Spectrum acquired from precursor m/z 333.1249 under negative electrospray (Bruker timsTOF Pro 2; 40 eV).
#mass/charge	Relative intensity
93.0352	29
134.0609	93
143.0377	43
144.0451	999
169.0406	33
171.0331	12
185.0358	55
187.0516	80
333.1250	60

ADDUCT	[M-H]-
FORMULA	C20H18N2O3
SMILES	CC1(NC(=O)c2c[nH]c(=O)c3ccccc23)CCOc2ccccc21
